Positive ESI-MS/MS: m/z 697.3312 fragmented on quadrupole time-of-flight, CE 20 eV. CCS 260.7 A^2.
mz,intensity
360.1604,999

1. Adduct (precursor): [2M+Na]+
2. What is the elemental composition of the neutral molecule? C18H27NO3S
